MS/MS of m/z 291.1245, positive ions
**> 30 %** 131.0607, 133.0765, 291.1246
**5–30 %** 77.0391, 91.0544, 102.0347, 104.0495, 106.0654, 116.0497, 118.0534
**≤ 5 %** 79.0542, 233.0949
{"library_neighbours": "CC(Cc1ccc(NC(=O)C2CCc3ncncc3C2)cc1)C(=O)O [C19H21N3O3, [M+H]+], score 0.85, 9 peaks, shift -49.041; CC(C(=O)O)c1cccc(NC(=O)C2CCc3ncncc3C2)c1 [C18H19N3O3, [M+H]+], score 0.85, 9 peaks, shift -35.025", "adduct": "[M+H]+", "formula": "C17H14N4O", "diagnostic_ions": "77.0391 = phenyl", "smiles": "Cc1ccccc1-c1noc(CNc2cccc(C#N)c2)n1", "instrument": "Bruker timsTOF Pro 2", "collision_energy": "stepped 20/40/60 eV", "ccs": "168.9"}
